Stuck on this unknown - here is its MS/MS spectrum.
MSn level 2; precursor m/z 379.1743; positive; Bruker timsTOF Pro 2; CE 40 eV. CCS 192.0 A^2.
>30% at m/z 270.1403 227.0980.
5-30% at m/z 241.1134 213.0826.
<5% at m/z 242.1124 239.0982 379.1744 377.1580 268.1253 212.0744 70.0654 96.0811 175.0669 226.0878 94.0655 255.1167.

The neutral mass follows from [M+H]+ as 379.1743 - 1.0073 = 378.1670 Da.
Candidate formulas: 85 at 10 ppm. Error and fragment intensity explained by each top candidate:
C19H21F3N4O +0.7 ppm, 100%
C14H19FN10O2 -1.7 ppm, 100%
C13H26N6O5S -4.0 ppm, 100%
C9H22F4N10S -4.1 ppm, 99%
In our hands C19H21F3N4O and C14H19FN10O2 covered the product ions equally; we went with C19H21F3N4O (+0.7 ppm, RDBE 10).
Main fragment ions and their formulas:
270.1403 C16H17FN3+, loss of C3H5F2NO
241.1134 C15H14FN2+, loss of C4H8F2N2O
239.0982 C15H12FN2+, loss of C4H10F2N2O
227.0980 C14H12FN2+, loss of C5H10F2N2O
213.0826 C13H10FN2+, loss of C6H12F2N2O
The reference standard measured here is N-(2,2-difluoroethyl)-2-{4-[4-(4-fluorophenyl)pyrimidin-2-yl]piperidin-1-yl}acetamide, C19H21F3N4O, O=C(CN1CCC(c2nccc(-c3ccc(F)cc3)n2)CC1)NCC(F)F.
